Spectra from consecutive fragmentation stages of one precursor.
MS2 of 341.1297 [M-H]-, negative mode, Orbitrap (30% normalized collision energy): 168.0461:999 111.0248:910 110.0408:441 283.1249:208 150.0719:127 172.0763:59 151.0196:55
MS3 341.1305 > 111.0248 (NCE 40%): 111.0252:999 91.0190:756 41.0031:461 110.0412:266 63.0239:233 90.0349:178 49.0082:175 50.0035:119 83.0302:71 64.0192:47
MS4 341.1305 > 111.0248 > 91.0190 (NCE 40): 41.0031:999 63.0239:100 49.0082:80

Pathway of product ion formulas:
C19H18FN2O3- -(C13H14N2O2)-> C6H4FO- -(FH)-> C6H3O-
- What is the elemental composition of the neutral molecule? C19H19FN2O3
- Please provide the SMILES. O=C(COc1ccc(F)cc1)NC1CCC(=O)NC1c1ccccc1
